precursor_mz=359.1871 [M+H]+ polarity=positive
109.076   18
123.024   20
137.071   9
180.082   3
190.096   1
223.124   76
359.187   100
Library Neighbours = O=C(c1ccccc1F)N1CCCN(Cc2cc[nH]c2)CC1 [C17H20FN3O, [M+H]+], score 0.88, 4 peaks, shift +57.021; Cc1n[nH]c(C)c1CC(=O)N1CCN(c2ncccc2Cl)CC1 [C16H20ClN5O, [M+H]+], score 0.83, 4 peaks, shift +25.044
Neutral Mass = 358.1805
Formula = C19H23FN4O2
Fragments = 223.124 C12H16FN2O+, 180.082 C10H11FNO+, 137.071 C7H9N2O+, 123.024 C7H4FO+, 109.076 C6H9N2+
Groups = amide, benzene ring, pyrazole, aryl fluoride
Smiles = Cc1n[nH]c(C)c1CC(=O)N1CCCN(C(=O)c2ccc(F)cc2)CC1
Name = 2-(3,5-dimethyl-1H-pyrazol-4-yl)-1-[4-(4-fluorobenzoyl)-1,4-diazepan-1-yl]ethan-1-one
Instrument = Orbitrap ID-X
Collision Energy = NCE 20
